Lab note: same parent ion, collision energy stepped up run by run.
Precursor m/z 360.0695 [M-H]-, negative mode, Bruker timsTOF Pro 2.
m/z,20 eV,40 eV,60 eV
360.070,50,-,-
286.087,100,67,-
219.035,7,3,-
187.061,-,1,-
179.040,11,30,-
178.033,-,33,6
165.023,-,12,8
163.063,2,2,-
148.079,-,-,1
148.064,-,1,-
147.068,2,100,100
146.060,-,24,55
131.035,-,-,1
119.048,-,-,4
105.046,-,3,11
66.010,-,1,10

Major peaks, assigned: 179.040 C7H7N4S-; 178.033 C9H8NOS-; 147.068 C7H7N4-; 146.060 C9H8NO-
Elemental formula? C16H16ClN5OS
Putative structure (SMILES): Cc1cc(C)n2c(SCC(=O)Nc3ccc(C)c(Cl)c3)nnc2n1
